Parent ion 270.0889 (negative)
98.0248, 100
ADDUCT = [M-H]-
FORMULA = C14H13N3O3
PRECURSOR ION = C14H12N3O3-
RDBE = 10
SMILES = O=C1CCC(=O)N1CCC(=O)Nc1cccc(C#N)c1
INSTRUMENT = Bruker timsTOF Pro 2
COLLISION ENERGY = 60 eV
CCS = 170.4
